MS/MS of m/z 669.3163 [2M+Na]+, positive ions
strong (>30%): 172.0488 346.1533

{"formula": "C19H21N3O2", "fragments": "346.1533 C19H21N3NaO2+, 172.0488 C7H7N3NaO+", "smiles": "Cc1ccc(C(=O)N2CC3(CCOCC3)C2c2ccccc2)nn1", "name": "2-(6-methylpyridazine-3-carbonyl)-1-phenyl-7-oxa-2-azaspiro[3.5]nonane", "instrument": "Bruker timsTOF Pro 2", "collision_energy": "60 eV", "ccs": "266.7"}
